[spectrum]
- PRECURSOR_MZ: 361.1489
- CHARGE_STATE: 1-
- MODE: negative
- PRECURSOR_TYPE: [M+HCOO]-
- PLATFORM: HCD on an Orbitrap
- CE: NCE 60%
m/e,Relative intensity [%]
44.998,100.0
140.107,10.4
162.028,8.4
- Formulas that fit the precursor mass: C14H19F3N4O (-1.3 ppm), C9H25FN6OS2 (-2.6 ppm), C9H22F2N6O2S (+4.4 ppm); 21 CHNOPSFCl formulas within 5 ppm
- Which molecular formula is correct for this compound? C14H19F3N4O
- SMILES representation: CC(C)(C)NC(=O)C1CCN(c2cc(C(F)(F)F)ncn2)C1
- What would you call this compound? N-tert-butyl-1-[6-(trifluoromethyl)pyrimidin-4-yl]pyrrolidine-3-carboxamide
